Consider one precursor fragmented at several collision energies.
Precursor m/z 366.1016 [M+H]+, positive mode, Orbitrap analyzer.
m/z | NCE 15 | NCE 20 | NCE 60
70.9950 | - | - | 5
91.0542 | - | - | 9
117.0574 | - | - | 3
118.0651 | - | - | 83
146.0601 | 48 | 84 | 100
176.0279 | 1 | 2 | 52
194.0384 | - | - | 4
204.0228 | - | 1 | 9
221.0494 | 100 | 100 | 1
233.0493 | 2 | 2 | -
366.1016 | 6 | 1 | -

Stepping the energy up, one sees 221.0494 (C9H9N4OS+) lose its lead to 146.0601 (C9H8NO+).
Q: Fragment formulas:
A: 221.0494 C9H9N4OS+; 176.0279 C8H6N3S+; 146.0601 C9H8NO+; 118.0651 C8H8N+
Q: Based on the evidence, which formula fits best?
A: C18H15N5O2S
Q: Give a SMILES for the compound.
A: O=C(Cc1csc(-c2ncccn2)n1)NCc1ccc2c(c1)CC(=O)N2
